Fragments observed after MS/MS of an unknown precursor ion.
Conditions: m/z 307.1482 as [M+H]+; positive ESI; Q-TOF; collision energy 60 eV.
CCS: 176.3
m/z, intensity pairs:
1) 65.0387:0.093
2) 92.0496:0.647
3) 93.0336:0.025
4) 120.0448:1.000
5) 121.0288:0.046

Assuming [M+H]+, subtracting the adduct gives 307.1482 - 1.0073 = 306.1409 Da for the neutral.
32 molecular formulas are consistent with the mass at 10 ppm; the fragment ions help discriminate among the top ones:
C9H22N8S2 +0.1 ppm, 100%
C11H17F3N6O -2.2 ppm, 100%
C16H22N2O2S +2.4 ppm, 100%
C13H21ClF2N4 -4.4 ppm, 100%
C11H23ClN6S +5.2 ppm, 100%
Tie-break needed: C16H22N2O2S = C9H22N8S2 on fragment coverage. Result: C16H22N2O2S (+2.4 ppm, RDBE 7).
Annotated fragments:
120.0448 C7H6NO+, loss of C9H17NOS
92.0496 C6H6N+, loss of C10H17NO2S
65.0387 C5H5+, loss of C11H18N2O2S
The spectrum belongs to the C16H22N2O2S compound C1CCC(SC)C(NC(=O)c2ccc(NC(C)=O)cc2)C1.
Why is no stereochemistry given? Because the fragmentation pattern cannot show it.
